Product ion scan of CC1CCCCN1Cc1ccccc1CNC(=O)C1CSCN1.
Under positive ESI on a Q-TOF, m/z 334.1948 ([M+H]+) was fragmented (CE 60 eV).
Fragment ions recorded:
77.039 21
88.022 55
91.055 30
93.070 40
103.054 14
105.070 100
118.066 56
120.081 83
132.081 35
135.027 52
136.034 29
164.053 22
Collision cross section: 177.5
